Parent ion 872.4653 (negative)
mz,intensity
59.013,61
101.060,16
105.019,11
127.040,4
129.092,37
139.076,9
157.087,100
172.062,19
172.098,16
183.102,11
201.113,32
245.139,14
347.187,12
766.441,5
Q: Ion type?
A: [M+HCOO]-
Q: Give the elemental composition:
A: C42H69NO15
Q: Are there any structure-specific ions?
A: 59.013 = acetate or sugar cross-ring ion
Q: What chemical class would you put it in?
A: Organooxygen compounds / Carbohydrates and carbohydrate conjugates
Q: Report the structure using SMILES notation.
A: COC1C(OC(C)=O)CC(=O)OC(C)CC=CC=CC(O)C(C)CC(CC=O)C1OC1OC(C)C(OC2CC(C)(O)C(OC(=O)CC(C)C)C(C)O2)C(N(C)C)C1O
Q: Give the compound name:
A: josamycin
Q: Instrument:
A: Orbitrap ID-X
Q: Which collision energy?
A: NCE 20%
